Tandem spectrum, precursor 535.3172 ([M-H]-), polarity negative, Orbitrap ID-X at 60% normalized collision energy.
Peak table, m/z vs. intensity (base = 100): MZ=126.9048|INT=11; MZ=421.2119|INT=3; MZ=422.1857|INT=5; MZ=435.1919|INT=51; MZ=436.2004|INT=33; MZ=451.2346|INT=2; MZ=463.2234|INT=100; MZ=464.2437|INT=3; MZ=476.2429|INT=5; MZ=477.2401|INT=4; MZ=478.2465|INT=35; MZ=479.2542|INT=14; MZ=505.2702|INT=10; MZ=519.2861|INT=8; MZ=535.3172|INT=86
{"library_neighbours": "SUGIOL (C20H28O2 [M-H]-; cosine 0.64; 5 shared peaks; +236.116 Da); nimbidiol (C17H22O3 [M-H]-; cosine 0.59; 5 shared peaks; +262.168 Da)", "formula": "C33H40N6O", "fragments": "479.2542 C29H31N6O-, 478.2465 C29H30N6O-, 463.2234 C28H27N6O-", "class": "Phenylbenzimidazoles", "smiles": "CN1CCN(c2ccc3nc(-c4ccc5nc(-c6cc(C(C)(C)C)c(O)c(C(C)(C)C)c6)[nH]c5c4)[nH]c3c2)CC1"}
